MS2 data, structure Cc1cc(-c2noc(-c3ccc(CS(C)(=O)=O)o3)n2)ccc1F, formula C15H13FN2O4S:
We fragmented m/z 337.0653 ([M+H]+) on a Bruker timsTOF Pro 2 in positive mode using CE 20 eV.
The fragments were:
97.029 7
108.021 14
125.024 2
187.007 100
189.003 5
229.078 8
257.073 39
Collision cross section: 177.2
